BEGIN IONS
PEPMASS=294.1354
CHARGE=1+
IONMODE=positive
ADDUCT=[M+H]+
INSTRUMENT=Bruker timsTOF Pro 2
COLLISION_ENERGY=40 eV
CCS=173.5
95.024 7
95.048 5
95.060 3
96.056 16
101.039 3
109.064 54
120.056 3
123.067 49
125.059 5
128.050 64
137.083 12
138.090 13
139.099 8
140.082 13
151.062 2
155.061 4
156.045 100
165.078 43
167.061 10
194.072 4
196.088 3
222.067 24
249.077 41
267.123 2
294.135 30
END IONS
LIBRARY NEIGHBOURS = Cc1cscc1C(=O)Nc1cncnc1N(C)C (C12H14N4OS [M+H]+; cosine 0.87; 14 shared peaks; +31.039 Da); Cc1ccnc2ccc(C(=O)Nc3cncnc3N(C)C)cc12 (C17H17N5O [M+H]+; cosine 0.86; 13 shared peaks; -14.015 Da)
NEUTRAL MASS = 293.1277
CANDIDATE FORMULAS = C10H20ClF4N3 (-0.2 ppm), C16H15N5O (+1.6 ppm), C11H15F4N5 (+6.0 ppm), C15H19NO5 (+6.1 ppm); 22 CHNOPSFCl formulas within 10 ppm
FORMULA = C16H15N5O
FRAGMENTS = 156.045 C10H6NO+, 128.050 C9H6N+, 123.067 C5H7N4+
SMILES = CN(C)c1ncncc1NC(=O)c1ccc2ncccc2c1
